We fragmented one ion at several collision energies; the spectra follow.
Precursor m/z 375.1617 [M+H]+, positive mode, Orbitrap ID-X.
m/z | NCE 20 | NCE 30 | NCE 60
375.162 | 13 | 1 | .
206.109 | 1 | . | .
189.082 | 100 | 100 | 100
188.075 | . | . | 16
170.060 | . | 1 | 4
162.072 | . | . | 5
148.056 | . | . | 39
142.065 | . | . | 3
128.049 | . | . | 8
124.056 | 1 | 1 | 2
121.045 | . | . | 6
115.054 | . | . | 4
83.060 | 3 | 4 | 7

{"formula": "C22H19FN4O", "smiles": "Cn1ccnc1C(NC(=O)C1CC1c1ccc(C#N)cc1)c1ccccc1F"}
